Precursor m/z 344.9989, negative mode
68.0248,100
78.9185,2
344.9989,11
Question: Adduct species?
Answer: [M-H]-
Question: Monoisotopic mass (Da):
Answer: 346.0065
Question: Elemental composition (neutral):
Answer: C14H11BrN4O2
Question: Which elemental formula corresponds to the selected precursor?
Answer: C14H10BrN4O2-
Question: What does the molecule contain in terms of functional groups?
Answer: amide; benzene ring; furan; aryl bromide
Question: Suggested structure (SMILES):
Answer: O=C(Nc1ccc(Cn2cncn2)cc1)c1ccc(Br)o1
Question: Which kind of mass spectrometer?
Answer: Orbitrap ID-X
Question: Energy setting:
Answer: merged NCE 20/30/60
